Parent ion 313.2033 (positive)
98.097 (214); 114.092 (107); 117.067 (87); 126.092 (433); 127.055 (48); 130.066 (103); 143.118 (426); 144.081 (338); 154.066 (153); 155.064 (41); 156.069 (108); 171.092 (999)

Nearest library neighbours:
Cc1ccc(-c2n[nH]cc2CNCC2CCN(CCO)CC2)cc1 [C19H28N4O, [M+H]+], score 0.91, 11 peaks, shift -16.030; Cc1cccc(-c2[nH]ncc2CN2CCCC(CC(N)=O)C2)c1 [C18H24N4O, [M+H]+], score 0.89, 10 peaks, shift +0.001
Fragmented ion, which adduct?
[M+H]+
Formula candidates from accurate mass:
C8H25FN10S (-2.6 ppm), C18H24N4O (+3.2 ppm), C12H26F2N4O3 (-4.1 ppm); 18 CHNOPSFCl formulas within 10 ppm
Identify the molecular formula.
C18H24N4O
Connectivity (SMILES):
Cc1ccc(-c2n[nH]cc2CN2CC(C(N)=O)CCC2C)cc1
Instrument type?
Bruker timsTOF Pro 2
Energy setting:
40 eV
Collision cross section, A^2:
176.1
